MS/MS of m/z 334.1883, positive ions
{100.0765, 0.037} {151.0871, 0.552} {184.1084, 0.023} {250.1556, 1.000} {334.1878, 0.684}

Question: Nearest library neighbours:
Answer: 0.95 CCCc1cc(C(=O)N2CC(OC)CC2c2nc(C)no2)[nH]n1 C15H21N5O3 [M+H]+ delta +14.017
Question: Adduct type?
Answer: [M+H]+
Question: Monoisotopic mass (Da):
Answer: 333.1801
Question: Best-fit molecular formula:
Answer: C16H23N5O3
Question: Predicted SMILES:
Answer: COC1CC(c2nc(C)no2)N(C(=O)c2cc(C(C)(C)C)n[nH]2)C1
Question: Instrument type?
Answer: Bruker timsTOF Pro 2
Question: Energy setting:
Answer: 20 eV
Question: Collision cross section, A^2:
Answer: 180.5
